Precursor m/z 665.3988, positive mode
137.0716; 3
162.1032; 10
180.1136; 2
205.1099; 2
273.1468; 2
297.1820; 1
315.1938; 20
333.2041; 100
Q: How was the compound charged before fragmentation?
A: [2M+H]+
Q: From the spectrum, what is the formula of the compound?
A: C16H24N6O2
Q: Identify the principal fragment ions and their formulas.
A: 333.2041 C16H25N6O2+, 315.1938 C16H23N6O+, 162.1032 C9H12N3+
Q: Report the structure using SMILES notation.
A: CCCn1nccc1C(=O)NCC1CC(c2nncn2C)CC1O
Q: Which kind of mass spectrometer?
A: Bruker timsTOF Pro 2
Q: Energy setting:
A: stepped 20/40/60 eV
Q: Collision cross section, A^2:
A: 250.3
